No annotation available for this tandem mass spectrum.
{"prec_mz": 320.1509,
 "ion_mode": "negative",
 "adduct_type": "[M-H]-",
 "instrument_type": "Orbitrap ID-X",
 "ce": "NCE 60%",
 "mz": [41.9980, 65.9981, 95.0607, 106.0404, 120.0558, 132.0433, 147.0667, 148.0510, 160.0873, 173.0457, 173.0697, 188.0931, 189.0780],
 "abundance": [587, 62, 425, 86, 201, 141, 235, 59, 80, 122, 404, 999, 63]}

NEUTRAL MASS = 321.1590
FRAGMENTS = 188.0931 C9H10N5-, 173.0697 C8H7N5-, 106.0404 C5H4N3-, 95.0607 C5H7N2-, 41.9980 CNO-
FORMULA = C18H19N5O
GROUPS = amide, benzene ring, pyrazole, pyrimidine
SMILES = c1nc(-n2nc(C)cc2C)ncc1NC(=O)c1cc(C)ccc1C
